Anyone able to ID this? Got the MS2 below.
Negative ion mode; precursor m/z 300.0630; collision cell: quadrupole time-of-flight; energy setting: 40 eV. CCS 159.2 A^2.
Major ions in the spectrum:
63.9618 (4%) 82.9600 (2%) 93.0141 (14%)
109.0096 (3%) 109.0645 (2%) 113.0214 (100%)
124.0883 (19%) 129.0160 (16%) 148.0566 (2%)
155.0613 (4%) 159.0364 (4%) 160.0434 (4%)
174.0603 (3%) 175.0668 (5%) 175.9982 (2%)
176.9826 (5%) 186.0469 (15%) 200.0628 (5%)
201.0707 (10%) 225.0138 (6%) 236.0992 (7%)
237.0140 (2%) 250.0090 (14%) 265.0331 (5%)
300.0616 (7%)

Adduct [M-H]- -> M = 300.0630 + 1.0073 = 301.0703 Da
The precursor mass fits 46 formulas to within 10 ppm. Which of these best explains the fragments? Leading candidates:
C9H14F3N3O3S -1.7 ppm, 95%
C12H13F2N3O2S +2.1 ppm, 100%
C10H18F2NO3PS -3.4 ppm, 95%
C7H14ClF2N7S +4.9 ppm, 96%
C7H16FN5O3S2 +8.0 ppm, 93%
m/z 63.9618 fits O2S- from C12H13F2N3O2S but has no sub-formula in C7H14ClF2N7S.
The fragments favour C12H13F2N3O2S (+2.1 ppm; RDBE 7).
Going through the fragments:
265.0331 C11H8FN3O2S-, loss of CH4F
250.0090 C10H5FN3O2S-, loss of C2H7F
176.9826 C6H3F2O2S-, loss of C6H9N3
124.0883 C6H10N3-, loss of C6H2F2O2S
113.0214 C6H3F2-, loss of C6H9N3O2S
93.0141 C6H2F-, loss of C6H10FN3O2S
63.9618 O2S-, loss of C12H12F2N3
It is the C12H13F2N3O2S compound drawn as Cc1nn(C)c(NS(=O)(=O)c2cccc(F)c2F)c1C.
